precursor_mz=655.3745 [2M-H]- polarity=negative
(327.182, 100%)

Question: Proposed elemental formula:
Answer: C18H24N4O2
Question: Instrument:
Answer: Bruker timsTOF Pro 2
Question: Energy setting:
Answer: 20 eV
Question: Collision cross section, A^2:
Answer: 268.6
